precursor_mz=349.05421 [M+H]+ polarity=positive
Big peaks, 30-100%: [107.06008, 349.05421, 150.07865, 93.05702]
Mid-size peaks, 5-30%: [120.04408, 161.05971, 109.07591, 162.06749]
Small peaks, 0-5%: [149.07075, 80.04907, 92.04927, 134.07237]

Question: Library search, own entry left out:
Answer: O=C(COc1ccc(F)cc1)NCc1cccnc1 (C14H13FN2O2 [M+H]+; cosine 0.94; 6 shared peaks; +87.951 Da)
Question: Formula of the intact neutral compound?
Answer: C16H17BrN2O2
Question: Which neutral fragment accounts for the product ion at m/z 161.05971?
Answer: C6H9BrN2
Question: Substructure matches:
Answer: amide; benzene ring; pyridine; aryl bromide
Question: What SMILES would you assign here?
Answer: Cc1cc(C)c(OCC(=O)NCc2cccnc2)c(Br)c1
Question: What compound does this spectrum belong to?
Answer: 2-(2-bromo-4,6-dimethylphenoxy)-N-(pyridin-3-ylmethyl)acetamide
Question: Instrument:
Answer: Orbitrap ID-X
Question: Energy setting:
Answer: merged NCE 20/30/60
